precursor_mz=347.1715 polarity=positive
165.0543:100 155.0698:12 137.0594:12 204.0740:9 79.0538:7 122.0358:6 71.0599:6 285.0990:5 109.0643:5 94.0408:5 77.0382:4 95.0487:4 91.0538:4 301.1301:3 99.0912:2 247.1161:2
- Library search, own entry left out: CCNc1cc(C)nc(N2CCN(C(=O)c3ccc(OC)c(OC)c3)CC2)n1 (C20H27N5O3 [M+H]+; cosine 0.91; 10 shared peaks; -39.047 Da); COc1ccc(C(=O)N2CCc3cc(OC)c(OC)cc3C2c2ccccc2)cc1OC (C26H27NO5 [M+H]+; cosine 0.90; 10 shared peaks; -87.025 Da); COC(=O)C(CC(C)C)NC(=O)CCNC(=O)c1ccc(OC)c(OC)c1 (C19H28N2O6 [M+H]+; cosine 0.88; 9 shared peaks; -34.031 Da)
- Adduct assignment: [M+H]+
- Neutral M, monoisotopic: 346.1641
- Candidate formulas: C17H22N4O4 (+0.3 ppm), C9H24ClFN8O3 (-0.5 ppm), C18H23FN4S (+4.3 ppm), C14H28F2O5S (+4.8 ppm); 30 CHNOPSFCl formulas within 5 ppm
- Give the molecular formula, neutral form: C17H22N4O4
- Major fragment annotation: 285.0990 C14H13N4O3+; 165.0543 C9H9O3+; 137.0594 C8H9O2+; 109.0643 C7H9O+; 95.0487 C6H7O+; 91.0538 C7H7+; 79.0538 C6H7+; 77.0382 C6H5+
- Which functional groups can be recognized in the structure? amide, methoxy, benzene ring, pyrimidine
- Which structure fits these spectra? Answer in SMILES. CCOc1ncc(NC(=O)c2ccc(OC)c(OC)c2)c(N(C)C)n1
- Instrument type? Orbitrap ID-X
- Collision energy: NCE 60
